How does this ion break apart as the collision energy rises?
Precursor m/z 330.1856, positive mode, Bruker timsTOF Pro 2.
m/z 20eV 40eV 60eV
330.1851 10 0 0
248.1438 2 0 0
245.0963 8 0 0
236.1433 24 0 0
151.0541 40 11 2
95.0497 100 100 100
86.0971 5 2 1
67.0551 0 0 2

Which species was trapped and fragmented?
[M+H]+
Which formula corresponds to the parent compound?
C15H27N3O3S
Write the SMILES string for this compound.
Cc1ccc(CN(CCN(C)C)S(=O)(=O)N2CCCCC2)o1
